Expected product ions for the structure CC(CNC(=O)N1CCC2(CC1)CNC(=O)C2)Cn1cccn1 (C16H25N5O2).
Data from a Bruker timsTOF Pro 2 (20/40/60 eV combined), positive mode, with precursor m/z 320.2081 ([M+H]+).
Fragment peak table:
166.099:100 [C8H12N3O+]  155.119:36 [C8H15N2O+]
123.092:25 [C7H11N2+]  320.209:13 [C16H26N5O2+]
181.098:8 [C9H13N2O2+]  252.172:6 [C13H22N3O2+]
81.045:4 [C4H5N2+]  139.087:2 [C7H11N2O+]
69.045:2 [C3H5N2+]
